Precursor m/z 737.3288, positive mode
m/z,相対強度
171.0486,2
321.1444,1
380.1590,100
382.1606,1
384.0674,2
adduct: [2M+Na]+
neutral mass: 357.1689
formula: C19H23N3O4
precursor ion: C38H46N6NaO8+
fragments: 380.1590 C19H23N3NaO4+
instrument: Bruker timsTOF Pro 2
collision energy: 40 eV
ccs: 259.7
